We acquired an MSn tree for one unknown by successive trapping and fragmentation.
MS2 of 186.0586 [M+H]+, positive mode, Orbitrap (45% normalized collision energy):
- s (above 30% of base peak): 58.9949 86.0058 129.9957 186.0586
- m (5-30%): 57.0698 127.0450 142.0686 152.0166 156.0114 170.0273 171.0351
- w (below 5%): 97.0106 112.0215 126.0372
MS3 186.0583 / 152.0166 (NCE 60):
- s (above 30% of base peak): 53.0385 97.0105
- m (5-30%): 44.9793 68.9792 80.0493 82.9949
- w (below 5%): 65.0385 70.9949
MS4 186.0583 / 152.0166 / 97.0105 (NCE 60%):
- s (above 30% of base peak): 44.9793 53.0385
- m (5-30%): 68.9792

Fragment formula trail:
C8H12NO2S+, minus CH6O gives C7H6NOS+, minus C2HNO gives C5H5S+
FORMULA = C8H11NO2S
SMILES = CC(C)(C)c1ncsc1C(=O)O
